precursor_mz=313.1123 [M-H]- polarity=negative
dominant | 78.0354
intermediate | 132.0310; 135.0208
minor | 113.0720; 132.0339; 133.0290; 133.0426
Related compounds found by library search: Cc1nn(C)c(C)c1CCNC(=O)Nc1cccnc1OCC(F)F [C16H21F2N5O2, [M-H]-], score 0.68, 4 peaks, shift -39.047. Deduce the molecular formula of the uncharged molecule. C13H16F2N4O3. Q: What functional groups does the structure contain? lactam, urea, pyridine. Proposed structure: O=C1CCN(C(=O)Nc2cccnc2OCC(F)F)CCN1. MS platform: Bruker timsTOF Pro 2. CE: 60 eV. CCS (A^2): 169.5.
